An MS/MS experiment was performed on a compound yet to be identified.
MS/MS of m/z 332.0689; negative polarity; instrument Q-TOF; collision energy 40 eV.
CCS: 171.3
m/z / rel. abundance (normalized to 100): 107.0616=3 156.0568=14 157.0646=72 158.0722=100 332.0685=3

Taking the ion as [M-H]-, the neutral mass is 332.0689 + 1.0073 = 333.0762 Da.
81 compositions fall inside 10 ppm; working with C13H14F3N3O2S (+0.9 ppm; RDBE 7).
Diagnostic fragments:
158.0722 C9H8N3-, loss of C4H5F3O2S
156.0568 C9H6N3-, loss of C4H7F3O2S
Suggested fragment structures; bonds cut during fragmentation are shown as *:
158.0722 *Nc1cccc(-n2ccnc2)c1
156.0568 *Nc1cccc(-n2ccnc2)c1
So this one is 4,4,4-trifluoro-N-[3-(1H-imidazol-1-yl)phenyl]butane-1-sulfonamide, C13H14F3N3O2S, with SMILES O=S(=O)(CCCC(F)(F)F)Nc1cccc(-n2ccnc2)c1.
